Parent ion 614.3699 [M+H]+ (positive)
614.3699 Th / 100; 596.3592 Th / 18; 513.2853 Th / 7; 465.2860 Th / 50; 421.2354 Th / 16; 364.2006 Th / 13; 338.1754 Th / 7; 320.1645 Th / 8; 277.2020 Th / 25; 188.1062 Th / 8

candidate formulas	C36H47N5O4 (-0.3 ppm), C30H61Cl2N3OS2 (-1.1 ppm), C26H53FN5O8P (+1.7 ppm), C29H44F5N9 (-2.2 ppm); 124 CHNOPSFCl formulas within 5 ppm
formula	C36H47N5O4
fragments	596.3592 C36H46N5O3+, 465.2860 C27H37N4O3+, 277.2020 C15H25N4O+
smiles	CC(C)(C)NC(=O)C1CN(Cc2cccnc2)CCN1CC(O)CC(Cc1ccccc1)C(=O)NC1c2ccccc2CC1O
name	indinavir
instrument	Orbitrap ID-X
collision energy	20% (normalized)
